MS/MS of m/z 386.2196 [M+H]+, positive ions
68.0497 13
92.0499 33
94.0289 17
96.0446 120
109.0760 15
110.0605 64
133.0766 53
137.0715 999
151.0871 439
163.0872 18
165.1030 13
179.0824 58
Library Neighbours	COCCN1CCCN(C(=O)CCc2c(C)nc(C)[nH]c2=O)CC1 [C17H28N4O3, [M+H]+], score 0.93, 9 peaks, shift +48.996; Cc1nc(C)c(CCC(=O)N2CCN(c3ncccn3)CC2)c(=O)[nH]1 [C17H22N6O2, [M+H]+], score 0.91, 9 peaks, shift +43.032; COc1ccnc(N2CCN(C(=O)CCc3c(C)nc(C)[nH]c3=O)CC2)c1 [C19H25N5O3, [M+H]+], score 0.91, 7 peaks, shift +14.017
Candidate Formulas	C20H27N5O3 (+2.4 ppm), C16H35NO7S (-2.9 ppm), C14H28N9O2P (+5.1 ppm), C15H33F2N5S2 (-5.8 ppm), C25H27N3O (-8.0 ppm); 53 CHNOPSFCl formulas within 10 ppm
Formula	C20H27N5O3
Fragments	179.0824 C9H11N2O2+, 151.0871 C8H11N2O+, 137.0715 C7H9N2O+, 133.0766 C8H9N2+, 110.0605 C6H8NO+, 96.0446 C5H6NO+, 92.0499 C6H6N+
Smiles	CCOc1cccc(N2CCN(C(=O)CCc3c(C)nc(C)[nH]c3=O)CC2)n1
Instrument	Bruker timsTOF Pro 2
Collision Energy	60 eV
Ccs	189.4
